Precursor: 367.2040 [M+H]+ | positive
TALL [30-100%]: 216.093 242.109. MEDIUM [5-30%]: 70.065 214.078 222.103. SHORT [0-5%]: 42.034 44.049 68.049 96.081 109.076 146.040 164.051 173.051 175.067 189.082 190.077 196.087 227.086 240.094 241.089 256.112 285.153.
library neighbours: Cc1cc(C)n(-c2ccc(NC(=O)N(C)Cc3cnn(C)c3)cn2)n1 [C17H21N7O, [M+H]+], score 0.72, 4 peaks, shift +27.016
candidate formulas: C20H23FN6 (-0.3 ppm), C17H29F3N2OS (+4.0 ppm), C19H27F5O (-4.0 ppm); 26 CHNOPSFCl formulas within 5 ppm
formula: C20H23FN6
fragments: 242.109 C14H13FN3+; 222.103 C14H12N3+; 216.093 C12H11FN3+; 214.078 C12H9FN3+; 96.081 C6H10N+; 70.065 C4H8N+; 68.049 C4H6N+
smiles: Cc1cnn(CCN2CCN(c3ncnc(-c4ccccc4)c3F)CC2)c1
instrument: Orbitrap ID-X
collision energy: NCE 60
